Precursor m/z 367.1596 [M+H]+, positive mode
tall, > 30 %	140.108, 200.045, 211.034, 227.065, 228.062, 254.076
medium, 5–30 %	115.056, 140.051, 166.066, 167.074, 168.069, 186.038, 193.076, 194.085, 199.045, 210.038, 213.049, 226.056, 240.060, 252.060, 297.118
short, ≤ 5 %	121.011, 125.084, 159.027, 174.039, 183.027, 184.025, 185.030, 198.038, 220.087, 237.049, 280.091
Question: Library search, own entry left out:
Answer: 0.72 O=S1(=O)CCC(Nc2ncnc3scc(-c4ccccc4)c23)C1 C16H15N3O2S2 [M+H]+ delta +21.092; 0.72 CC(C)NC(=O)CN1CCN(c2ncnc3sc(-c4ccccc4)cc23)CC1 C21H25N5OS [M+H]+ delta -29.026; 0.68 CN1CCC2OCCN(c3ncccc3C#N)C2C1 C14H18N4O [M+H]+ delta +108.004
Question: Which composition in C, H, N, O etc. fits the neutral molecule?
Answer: C20H22N4OS
Question: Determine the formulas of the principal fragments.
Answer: 297.118 C16H17N4S+, 254.076 C14H12N3S+, 252.060 C14H10N3S+, 240.060 C13H10N3S+, 228.062 C12H10N3S+, 213.049 C12H9N2S+, 211.034 C12H7N2S+, 140.108 C8H14NO+
Question: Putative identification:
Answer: 2-methyl-1-(4-{6-phenylthieno[2,3-d]pyrimidin-4-yl}piperazin-1-yl)propan-1-one
Question: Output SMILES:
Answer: CC(C)C(=O)N1CCN(c2ncnc3sc(-c4ccccc4)cc23)CC1
Question: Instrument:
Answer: Bruker timsTOF Pro 2
Question: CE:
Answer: 60 eV
Question: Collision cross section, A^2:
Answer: 195.6
